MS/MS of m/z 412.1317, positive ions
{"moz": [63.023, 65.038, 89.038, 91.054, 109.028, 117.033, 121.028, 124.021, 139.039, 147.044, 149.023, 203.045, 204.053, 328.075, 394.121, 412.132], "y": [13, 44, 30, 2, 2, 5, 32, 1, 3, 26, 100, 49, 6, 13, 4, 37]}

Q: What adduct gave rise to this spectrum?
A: [M+H]+
Q: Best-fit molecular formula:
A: C21H21N3O4S
Q: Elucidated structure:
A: CCCCC(=O)Nc1ccc(SCc2nnc(-c3ccc4c(c3)OCO4)o2)cc1
Q: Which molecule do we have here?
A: N-[4-({[5-(2H-1,3-BENZODIOXOL-5-YL)-1,3,4-OXADIAZOL-2-YL]METHYL}SULFANYL)PHENYL]PENTANAMIDE
Q: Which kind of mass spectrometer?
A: Orbitrap ID-X, MSn scans merged into one pseudo-MS2
Q: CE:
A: NCE 20/30/40/60 merged
